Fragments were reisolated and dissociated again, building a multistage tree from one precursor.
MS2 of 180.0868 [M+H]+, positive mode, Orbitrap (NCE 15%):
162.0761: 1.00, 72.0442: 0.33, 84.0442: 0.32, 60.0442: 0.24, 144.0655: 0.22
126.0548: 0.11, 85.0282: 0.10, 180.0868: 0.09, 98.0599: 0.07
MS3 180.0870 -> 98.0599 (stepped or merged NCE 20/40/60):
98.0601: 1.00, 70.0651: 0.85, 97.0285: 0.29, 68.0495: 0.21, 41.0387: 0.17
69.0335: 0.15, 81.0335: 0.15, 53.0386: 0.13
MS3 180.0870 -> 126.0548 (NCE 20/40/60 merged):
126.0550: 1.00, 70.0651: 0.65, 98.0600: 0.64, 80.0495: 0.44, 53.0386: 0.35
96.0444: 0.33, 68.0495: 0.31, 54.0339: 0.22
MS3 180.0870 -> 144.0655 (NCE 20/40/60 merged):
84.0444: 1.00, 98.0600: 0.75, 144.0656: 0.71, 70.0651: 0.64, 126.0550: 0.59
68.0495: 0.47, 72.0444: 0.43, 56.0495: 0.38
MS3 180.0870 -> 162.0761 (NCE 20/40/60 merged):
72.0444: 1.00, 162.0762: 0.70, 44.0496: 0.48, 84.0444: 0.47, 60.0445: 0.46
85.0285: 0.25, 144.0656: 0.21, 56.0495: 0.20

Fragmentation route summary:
C6H14NO5+ -(CH6O4)-> C5H8NO+
C6H14NO5+ -(H6O3)-> C6H8NO2+
C6H14NO5+ -(H4O2)-> C6H10NO3+
C6H14NO5+ -(H2O)-> C6H12NO4+
Q: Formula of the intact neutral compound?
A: C6H13NO5
Q: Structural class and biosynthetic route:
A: Carbohydrates / Aminosugars and aminoglycosides / Aminosugars
Q: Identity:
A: 2-Amino-2-Deoxy-D-Glucopyranose
Q: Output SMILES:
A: NC1C(O)OC(CO)C(O)C1O
